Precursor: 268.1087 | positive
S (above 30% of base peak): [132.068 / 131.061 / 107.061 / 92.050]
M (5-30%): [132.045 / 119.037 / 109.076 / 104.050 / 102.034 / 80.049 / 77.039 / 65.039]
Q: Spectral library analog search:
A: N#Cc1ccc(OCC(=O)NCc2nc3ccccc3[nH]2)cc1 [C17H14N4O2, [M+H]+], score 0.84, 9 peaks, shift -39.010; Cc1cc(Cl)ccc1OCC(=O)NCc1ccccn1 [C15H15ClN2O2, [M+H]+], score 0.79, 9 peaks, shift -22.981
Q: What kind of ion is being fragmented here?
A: [M+H]+
Q: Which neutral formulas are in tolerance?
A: C15H13N3O2 (+2.4 ppm), C7H17N5O4S (+4.9 ppm), C10H13F4N3O (+7.3 ppm); 19 CHNOPSFCl formulas within 10 ppm
Q: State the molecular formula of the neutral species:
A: C15H13N3O2
Q: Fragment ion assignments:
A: 132.068 C8H8N2+, 132.045 C8H6NO+, 131.061 C8H7N2+, 119.037 C7H5NO+, 107.061 C6H7N2+, 104.050 C7H6N+, 102.034 C7H4N+, 92.050 C6H6N+
Q: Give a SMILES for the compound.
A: N#Cc1ccccc1OCC(=O)NCc1ccccn1
Q: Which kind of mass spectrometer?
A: Bruker timsTOF Pro 2
Q: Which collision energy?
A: 40 eV
Q: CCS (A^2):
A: 155.6
